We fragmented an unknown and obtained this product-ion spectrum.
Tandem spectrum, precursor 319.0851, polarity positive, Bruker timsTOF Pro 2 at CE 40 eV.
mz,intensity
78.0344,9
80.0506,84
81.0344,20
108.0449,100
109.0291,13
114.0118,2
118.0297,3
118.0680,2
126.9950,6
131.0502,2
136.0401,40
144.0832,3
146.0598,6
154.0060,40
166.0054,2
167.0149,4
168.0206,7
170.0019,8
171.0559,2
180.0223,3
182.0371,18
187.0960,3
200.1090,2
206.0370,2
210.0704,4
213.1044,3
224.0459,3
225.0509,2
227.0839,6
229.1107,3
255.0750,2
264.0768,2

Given [M+H]+, one obtains M = 319.0851 - 1.0073 = 318.0778 Da.
Of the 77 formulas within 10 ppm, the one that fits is C16H15ClN2O3 (+2.2 ppm, RDBE 10).
What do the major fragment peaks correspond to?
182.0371 C9H9ClNO+, loss of C7H7NO2
170.0019 C7H5ClNO2+, loss of C9H11NO
154.0060 C7H5ClNO+, loss of C9H11NO2
146.0598 C9H8NO+, loss of C7H8ClNO2
136.0401 C7H6NO2+, loss of C9H10ClNO
126.9950 C6H4ClO+, loss of C10H12N2O2
108.0449 C6H6NO+, loss of C10H10ClNO2
80.0506 C5H6N+, loss of C11H10ClNO3
78.0344 C5H4N+, loss of C11H12ClNO3
Cleavage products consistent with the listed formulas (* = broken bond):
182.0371 *N1CC(C)Oc2c(Cl)cccc21
146.0598 *c1cccc2c1OC(C)CN2*
136.0401 *C(=O)c1ocnc1C1CC1
126.9950 *Oc1c(*)cccc1Cl
Solution: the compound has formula C16H15ClN2O3 and SMILES c1(Cl)cccc2c1OC(C)CN2C(=O)c1ocnc1C1CC1.
